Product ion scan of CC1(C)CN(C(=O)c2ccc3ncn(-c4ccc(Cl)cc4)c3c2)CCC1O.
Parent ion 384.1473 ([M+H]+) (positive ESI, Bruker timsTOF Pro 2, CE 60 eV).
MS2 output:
92.050 84
192.069 144
193.076 64
194.085 136
200.027 201
221.072 49
227.038 350
228.046 999
229.053 464
242.061 101
255.035 383
257.048 239
284.059 632
298.075 52
352.123 211
384.148 289
